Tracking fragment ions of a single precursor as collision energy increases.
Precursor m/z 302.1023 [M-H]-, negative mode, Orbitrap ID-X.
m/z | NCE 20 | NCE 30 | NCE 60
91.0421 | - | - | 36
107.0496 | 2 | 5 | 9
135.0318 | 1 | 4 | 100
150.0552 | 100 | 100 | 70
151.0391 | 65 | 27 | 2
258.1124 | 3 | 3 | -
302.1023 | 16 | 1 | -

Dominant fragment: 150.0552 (C8H8NO2-) at low energy, 135.0318 (C7H5NO2-) at high energy.
FORMULA	C16H17NO5
NAME	6-{[4-(methoxycarbonyl)anilino]carbonyl}-3-cyclohexene-1-carboxylic acid
SMILES	COC(=O)c1ccc(NC(=O)C2CC=CCC2C(=O)O)cc1
